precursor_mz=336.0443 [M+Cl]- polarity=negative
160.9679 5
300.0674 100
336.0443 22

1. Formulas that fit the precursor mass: C13H17Cl2N3O (+0.1 ppm), C9H12FN7O2S (-2.7 ppm), C9H9F2N7O3 (+4.7 ppm), C17H8FN5 (-4.9 ppm); 26 CHNOPSFCl formulas within 5 ppm
2. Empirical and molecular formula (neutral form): C13H17Cl2N3O
3. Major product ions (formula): 300.0674 C13H16Cl2N3O-, 160.9679 C5H3Cl2N2-
4. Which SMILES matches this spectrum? O=C(Nc1cc(Cl)nc(Cl)c1)NC1CCCCCC1
5. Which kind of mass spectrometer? Orbitrap ID-X
6. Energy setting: NCE 15
